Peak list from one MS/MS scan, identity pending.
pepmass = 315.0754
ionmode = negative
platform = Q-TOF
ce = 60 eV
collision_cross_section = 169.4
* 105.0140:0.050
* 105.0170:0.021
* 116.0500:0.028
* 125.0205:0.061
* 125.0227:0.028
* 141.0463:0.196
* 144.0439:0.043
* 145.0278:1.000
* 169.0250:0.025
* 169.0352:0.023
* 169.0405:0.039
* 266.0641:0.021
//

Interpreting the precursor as [M-H]- gives M = 315.0754 + 1.0073, i.e. 316.0827 Da.
Taking C17H11F3N2O from the 68 candidates at 10 ppm (+1.0 ppm error, RDBE 12).
Fragment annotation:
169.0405 C10H5N2O-, loss of C7H5F3
145.0278 C7H4F3-, loss of C10H6N2O
141.0463 C9H5N2-, loss of C8H5F3O
125.0205 C7H3F2-, loss of C10H7FN2O
105.0140 C7H2F-, loss of C10H8F2N2O
The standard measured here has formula C17H11F3N2O and structure O=C(Nc1cnc2ccccc2c1)c1cccc(C(F)(F)F)c1.
